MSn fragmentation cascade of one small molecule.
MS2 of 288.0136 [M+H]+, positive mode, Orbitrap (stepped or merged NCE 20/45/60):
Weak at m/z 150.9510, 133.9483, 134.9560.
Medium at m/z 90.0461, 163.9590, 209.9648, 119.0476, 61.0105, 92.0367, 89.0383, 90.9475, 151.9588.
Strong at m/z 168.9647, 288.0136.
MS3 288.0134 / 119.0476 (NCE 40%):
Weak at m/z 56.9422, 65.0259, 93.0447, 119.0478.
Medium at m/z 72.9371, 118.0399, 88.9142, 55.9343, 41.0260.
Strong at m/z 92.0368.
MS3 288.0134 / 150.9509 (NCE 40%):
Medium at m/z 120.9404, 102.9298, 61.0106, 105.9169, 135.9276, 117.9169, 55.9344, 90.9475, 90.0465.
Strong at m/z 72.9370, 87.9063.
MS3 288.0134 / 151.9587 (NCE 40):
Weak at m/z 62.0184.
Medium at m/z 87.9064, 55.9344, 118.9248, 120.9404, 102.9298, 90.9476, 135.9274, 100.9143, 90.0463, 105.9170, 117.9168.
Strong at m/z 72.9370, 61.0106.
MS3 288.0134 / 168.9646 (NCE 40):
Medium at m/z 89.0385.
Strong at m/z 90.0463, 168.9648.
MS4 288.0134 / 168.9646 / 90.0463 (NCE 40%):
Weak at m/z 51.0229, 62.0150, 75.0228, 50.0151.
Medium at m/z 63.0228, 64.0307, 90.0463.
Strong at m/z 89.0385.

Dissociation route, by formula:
C13H11BrN3+, minus C7H6Br gives C6H5N3+
C13H11BrN3+, minus C6H5N3 gives C7H6Br+, minus Br gives C7H6+
1. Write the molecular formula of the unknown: C13H10BrN3
2. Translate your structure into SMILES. N#Cc1ccc(NCc2cccc(Br)c2)cn1
